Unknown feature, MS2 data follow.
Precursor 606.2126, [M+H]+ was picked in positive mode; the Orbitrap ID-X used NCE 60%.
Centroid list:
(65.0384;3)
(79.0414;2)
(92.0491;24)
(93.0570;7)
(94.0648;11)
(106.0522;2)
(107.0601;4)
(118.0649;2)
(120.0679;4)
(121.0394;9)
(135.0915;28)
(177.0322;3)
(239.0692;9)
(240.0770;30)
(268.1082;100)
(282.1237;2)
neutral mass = 605.2050
precursor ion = C32H28F4N5O3+
fragments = 268.1082 C15H14N3O2+; 240.0770 C13H10N3O2+; 135.0915 C8H11N2+; 94.0648 C6H8N+; 92.0491 C6H6N+
formula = C32H27F4N5O3
rdbe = 20
groups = amide, benzene ring, pyridine, pyrimidine, trifluoromethyl, aryl fluoride
smiles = CCOc1ccc(-n2c(C(C)N(Cc3cccnc3)C(=O)Cc3ccc(F)c(C(F)(F)F)c3)nc3ncccc3c2=O)cc1
